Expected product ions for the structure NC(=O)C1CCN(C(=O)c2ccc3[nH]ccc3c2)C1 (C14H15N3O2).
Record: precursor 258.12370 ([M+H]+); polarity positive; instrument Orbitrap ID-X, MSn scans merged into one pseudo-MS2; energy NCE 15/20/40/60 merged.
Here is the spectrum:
LARGE (> 30 %): [89.03850 134.05991 144.04420]
MEDIUM (5–30 %): [63.02291 116.04944 144.05535 258.12381]
SMALL (≤ 5 %): [95.04902 106.06504 107.04903]
